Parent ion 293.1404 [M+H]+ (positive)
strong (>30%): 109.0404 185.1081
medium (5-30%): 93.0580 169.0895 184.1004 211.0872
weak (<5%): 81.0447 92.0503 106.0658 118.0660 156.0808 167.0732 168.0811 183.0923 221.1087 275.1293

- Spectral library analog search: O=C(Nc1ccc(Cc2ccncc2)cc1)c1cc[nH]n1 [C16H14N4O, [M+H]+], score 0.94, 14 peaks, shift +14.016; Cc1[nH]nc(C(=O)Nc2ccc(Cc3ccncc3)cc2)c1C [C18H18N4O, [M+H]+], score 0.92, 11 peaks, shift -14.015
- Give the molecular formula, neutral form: C17H16N4O
- Annotated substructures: amide; benzene ring; pyridine; pyrazole
- Translate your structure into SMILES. Cc1c[nH]nc1C(=O)Nc1ccc(Cc2ccncc2)cc1
- Instrument: Bruker timsTOF Pro 2
- Energy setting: 40 eV
- Collision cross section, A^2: 183.1
